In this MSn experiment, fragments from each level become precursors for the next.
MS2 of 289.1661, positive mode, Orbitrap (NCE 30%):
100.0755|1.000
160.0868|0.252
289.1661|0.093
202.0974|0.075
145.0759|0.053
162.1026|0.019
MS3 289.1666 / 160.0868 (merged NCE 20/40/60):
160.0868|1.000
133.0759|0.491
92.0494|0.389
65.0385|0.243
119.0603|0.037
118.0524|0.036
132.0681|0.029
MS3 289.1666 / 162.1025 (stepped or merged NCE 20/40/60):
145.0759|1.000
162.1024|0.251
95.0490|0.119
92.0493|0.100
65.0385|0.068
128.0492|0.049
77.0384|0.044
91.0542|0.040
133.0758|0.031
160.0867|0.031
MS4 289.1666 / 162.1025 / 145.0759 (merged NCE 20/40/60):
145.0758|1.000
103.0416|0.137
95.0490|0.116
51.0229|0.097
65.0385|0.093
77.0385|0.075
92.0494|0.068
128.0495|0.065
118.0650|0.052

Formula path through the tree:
C15H21N4O2+, minus C6H11NO2 gives C9H10N3+
C15H21N4O2+, minus C6H9NO2 gives C9H12N3+, minus H3N gives C9H9N2+
{"adduct": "[M+H]+", "formula": "C15H20N4O2", "smiles": "C1CN(CC(=O)NCc2nc3ccccc3n2C)CCO1"}
